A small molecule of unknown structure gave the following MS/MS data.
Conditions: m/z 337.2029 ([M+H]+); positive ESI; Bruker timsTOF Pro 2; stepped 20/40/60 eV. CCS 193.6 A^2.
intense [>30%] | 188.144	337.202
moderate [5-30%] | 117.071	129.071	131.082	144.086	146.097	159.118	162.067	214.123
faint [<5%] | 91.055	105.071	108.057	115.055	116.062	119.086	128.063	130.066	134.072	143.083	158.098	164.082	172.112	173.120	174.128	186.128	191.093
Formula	C20H24N4O
Smiles	CC(C)c1cccc2c1CCN(Cc1cc(-c3cnn(C)c3)no1)C2
